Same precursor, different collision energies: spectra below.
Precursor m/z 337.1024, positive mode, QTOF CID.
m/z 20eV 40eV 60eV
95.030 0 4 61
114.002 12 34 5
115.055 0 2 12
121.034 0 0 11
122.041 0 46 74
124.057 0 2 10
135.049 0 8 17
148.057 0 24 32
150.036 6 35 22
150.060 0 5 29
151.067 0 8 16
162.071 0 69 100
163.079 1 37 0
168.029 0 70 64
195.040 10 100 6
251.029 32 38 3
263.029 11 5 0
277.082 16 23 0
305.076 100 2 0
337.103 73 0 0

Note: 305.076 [C15H14FN2O2S+] is the top peak at low CE, replaced by 162.071 [C10H9FN+] once the energy is high.
{"adduct": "[M+H]+", "formula": "C16H17FN2O3S", "smiles": "C(=O)(Nc1ccc(Oc2nc(C)cs2)c(F)c1)C(OC)C1CC1", "name": "2-cyclopropyl-N-{3-fluoro-4-[(4-methyl-1,3-thiazol-2-yl)oxy]phenyl}-2-methoxyacetamide"}
